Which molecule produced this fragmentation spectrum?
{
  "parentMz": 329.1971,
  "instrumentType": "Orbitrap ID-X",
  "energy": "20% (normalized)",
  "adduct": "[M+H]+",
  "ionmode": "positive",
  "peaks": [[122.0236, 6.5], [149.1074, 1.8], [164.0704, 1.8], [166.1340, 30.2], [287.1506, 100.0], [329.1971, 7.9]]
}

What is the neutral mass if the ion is [M+H]+? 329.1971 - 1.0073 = 328.1898 Da.
At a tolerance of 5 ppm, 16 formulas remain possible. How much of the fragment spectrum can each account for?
C14H29FO7 +0.3 ppm, 71%
C18H24N4O2 -0.3 ppm, 100%
C10H26ClFN8O -1.2 ppm, 77%
C13H25ClN8 +2.3 ppm, 95%
C11H24N10S -2.4 ppm, 94%
We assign C18H24N4O2, which fits the MS/MS peaks best (-0.3 ppm; RDBE = 9).
Assign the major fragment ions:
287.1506 C15H19N4O2+, loss of propene (C3H6)
166.1340 C9H16N3+, loss of C9H9NO2
122.0236 C6H4NO2+, loss of C12H21N3
Assigned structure c1cc(C(=O)N2CCCC(c3cnn(C)c3)C2)cnc1OC(C)C; molecular formula C18H24N4O2.
Other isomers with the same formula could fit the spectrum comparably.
